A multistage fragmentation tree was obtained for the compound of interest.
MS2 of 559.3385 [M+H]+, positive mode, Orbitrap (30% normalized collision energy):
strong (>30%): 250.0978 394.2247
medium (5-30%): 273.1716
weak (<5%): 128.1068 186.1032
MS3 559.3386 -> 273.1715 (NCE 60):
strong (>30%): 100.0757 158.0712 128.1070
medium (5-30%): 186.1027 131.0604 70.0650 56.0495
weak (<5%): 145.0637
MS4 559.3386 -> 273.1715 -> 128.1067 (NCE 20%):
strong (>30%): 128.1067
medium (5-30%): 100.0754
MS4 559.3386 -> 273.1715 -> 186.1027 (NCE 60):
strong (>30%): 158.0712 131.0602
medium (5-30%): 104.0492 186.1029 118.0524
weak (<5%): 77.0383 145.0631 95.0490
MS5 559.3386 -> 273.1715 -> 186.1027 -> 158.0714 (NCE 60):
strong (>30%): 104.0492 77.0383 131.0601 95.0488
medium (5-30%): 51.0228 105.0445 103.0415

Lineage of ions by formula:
C32H43N6O3+ -(C17H22N2O2)-> C15H21N4O+ -(C8H7N3)-> C7H14NO+
Which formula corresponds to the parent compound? C32H42N6O3
Compound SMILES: Cc1ccc(CCCO)c(NCc2ccc3nc(NCCCN4CCOCC4)n(Cc4nc(C)ccc4O)c3c2)c1
